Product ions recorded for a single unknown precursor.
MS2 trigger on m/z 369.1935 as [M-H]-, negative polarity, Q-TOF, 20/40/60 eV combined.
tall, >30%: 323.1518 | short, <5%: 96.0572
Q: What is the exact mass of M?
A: 370.2005
Q: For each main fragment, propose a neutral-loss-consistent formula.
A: 323.1518 C18H19N4O2-; 96.0572 C4H6N3-
Q: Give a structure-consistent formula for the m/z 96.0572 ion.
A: C4H6N3-
Q: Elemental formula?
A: C20H26N4O3
Q: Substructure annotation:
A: amide; carbamate; benzene ring; pyrazole
Q: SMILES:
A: CCOC(=O)NCCC(=O)Nc1c(C)cnn1C1CCCc2ccccc21
